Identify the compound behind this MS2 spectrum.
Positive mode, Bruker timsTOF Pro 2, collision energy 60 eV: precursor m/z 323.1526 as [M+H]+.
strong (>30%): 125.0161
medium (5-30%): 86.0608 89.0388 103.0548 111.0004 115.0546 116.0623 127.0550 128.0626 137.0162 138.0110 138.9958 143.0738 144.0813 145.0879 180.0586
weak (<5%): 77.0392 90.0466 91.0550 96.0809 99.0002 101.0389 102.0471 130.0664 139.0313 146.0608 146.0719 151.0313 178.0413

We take [M+H]+, so the intact neutral weighs 323.1526 - 1.0073 = 322.1453 Da.
Candidates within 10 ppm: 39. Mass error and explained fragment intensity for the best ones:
C17H23ClN2O2 +1.6 ppm, 100%
C16H23N2O3P +2.2 ppm, 100%
C15H19FN4O3 +3.7 ppm, 99%
Fragment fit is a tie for C17H23ClN2O2 and C16H23N2O3P. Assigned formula C17H23ClN2O2 (+1.6 ppm, RDBE 7).
Identify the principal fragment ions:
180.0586 C10H11ClN+, loss of C7H13NO2
138.0110 C7H5ClN+, loss of C10H19NO2
128.0626 C10H8+, loss of C7H16ClN2O2
127.0550 C10H7+, loss of C7H17ClN2O2
125.0161 C7H6Cl+, loss of C10H18N2O2; chlorobenzyl
116.0623 C9H8+, loss of C8H16ClN2O2
86.0608 C4H8NO+, loss of C13H16ClNO
Annotated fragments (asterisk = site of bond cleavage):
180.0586 *C1CCN(*)C1c1ccc(Cl)cc1
125.0161 *C(*)c1ccc(Cl)cc1
86.0608 *C1C(O)CCN1*
Formula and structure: C17H23ClN2O2; CC1(C)CC(NC(=O)N2CCC(O)C2c2ccc(Cl)cc2)C1
